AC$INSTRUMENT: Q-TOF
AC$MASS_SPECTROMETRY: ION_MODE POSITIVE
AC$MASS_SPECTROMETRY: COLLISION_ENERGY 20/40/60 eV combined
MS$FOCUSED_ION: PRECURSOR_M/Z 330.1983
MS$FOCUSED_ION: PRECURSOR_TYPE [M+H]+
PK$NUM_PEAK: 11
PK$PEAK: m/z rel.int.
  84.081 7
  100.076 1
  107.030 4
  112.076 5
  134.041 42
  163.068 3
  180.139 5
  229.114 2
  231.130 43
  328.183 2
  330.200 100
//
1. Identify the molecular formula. C19H24FN3O
2. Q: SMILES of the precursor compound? N#Cc1cc(F)ccc1CN1CCC(CN2CCCCC2=O)CC1
